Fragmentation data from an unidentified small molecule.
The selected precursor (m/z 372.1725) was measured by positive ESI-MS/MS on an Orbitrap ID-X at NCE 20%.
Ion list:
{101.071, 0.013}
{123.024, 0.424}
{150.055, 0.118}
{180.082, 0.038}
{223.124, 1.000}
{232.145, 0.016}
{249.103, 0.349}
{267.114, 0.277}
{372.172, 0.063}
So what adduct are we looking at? [M+H]+. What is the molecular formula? C20H22FN3O3. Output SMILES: COc1ccccc1NC(=O)N1CCCN(C(=O)c2cccc(F)c2)CC1.
